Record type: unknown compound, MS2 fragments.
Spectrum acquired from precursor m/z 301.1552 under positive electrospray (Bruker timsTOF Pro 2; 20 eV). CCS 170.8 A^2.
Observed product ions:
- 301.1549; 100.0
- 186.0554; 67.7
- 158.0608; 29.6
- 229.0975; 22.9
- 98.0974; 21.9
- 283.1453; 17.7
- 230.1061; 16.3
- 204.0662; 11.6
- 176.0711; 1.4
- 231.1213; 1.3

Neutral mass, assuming [M+H]+: 301.1552 - 1.0073 = 300.1479 Da.
Candidates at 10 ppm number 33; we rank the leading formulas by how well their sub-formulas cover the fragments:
C17H20N2O3 +1.8 ppm, 99%
C9H24N4O5S +3.9 ppm, 99%
C10H20N8OS -0.5 ppm, 84%
C12H21ClN6O +4.6 ppm, 84%
Candidate C17H20N2O3 preferred (+1.8 ppm, RDBE 9); candidates such as C9H24N4O5S achieve the same coverage only with more heteroatom kinds.
Reading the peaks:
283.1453 C17H19N2O2+, loss of water (H2O)
230.1061 C13H14N2O2+, loss of C4H7O
229.0975 C13H13N2O2+, loss of C4H8O
186.0554 C11H8NO2+, loss of C6H13NO
158.0608 C10H8NO+, loss of C7H13NO2
98.0974 C6H12N+, loss of C11H9NO3
Fragment-to-structure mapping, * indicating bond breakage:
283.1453 *CCN(CC(*)(C)C)C(=O)c1cc2ccccc2c(OC)n1
186.0554 *C(=O)c1cc2ccccc2c(OC)n1
158.0608 *c1cc2ccccc2c(OC)n1
Compound: 3-(2,2-dimethylmorpholine-4-carbonyl)-1-methoxyisoquinoline. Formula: C17H20N2O3. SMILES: COc1nc(C(=O)N2CCOC(C)(C)C2)cc2ccccc12.
